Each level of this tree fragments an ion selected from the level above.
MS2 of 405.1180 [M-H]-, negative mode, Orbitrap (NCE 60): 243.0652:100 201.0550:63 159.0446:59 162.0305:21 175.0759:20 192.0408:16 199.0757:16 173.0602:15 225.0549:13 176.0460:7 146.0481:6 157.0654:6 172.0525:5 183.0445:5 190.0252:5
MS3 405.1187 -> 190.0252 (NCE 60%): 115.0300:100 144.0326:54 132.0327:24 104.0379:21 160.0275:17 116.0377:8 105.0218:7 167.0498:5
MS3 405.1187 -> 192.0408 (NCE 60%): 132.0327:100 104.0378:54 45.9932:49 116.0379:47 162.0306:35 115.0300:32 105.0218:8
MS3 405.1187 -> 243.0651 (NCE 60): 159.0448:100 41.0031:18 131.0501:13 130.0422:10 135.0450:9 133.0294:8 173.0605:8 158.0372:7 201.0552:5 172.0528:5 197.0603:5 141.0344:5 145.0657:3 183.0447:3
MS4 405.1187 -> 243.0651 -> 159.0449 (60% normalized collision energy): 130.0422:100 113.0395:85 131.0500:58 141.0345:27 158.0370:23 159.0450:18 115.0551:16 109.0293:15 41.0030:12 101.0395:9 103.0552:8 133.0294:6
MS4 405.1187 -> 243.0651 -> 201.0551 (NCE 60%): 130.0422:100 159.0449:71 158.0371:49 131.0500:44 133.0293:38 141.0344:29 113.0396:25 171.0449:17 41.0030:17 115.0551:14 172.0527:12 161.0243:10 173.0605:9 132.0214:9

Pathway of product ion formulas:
C20H21O9- -(C6H10O5)-> C14H11O4- -(C4H4O2)-> C10H7O2-
C20H21O9- -(C6H10O5)-> C14H11O4- -(C2H2O)-> C12H9O3-
Question: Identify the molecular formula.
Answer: C20H22O9
Question: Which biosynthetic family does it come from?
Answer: Shikimates and Phenylpropanoids > Stilbenoids
Question: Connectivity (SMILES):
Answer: OCC1OC(Oc2cc(O)cc(C=Cc3ccc(O)c(O)c3)c2)C(O)C(O)C1O
Question: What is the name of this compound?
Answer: Astringin
Question: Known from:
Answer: Picea glauca, Vitis vinifera, Picea abies, among others
